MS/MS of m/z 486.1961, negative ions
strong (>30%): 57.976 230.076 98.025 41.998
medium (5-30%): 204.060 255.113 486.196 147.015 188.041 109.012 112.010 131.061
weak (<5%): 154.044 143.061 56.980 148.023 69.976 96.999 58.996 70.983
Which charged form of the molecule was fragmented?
[M-H]-
Uncharged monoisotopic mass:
487.2042
Top-ranked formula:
C27H29N5O2S
Fingerprint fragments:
41.998 = cyanate
How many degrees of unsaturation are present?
16
In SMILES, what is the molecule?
Cc1ccc2[nH]cc(CCNC(=O)CCC(=O)N3CCSc4c3c(C)nn4-c3ccccc3)c2c1
Instrument:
Orbitrap ID-X, MSn scans merged into one pseudo-MS2
Collision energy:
stepped or merged NCE 20/40/45/60
